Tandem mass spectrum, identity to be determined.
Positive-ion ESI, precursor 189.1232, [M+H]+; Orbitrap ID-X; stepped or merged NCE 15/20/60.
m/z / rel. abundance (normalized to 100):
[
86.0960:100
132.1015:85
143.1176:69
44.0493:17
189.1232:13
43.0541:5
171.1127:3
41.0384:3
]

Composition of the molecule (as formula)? C8H16N2O3
Structural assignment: CC(C)CC(NC(=O)CN)C(=O)O
Annotated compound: Glycyl-L-leucine
